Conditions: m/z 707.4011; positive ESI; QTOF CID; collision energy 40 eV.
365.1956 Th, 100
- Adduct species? [2M+Na]+
- Computed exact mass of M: 342.2056
- Molecular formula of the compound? C19H26N4O2
- Give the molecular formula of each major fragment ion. 365.1956 C19H26N4NaO2+
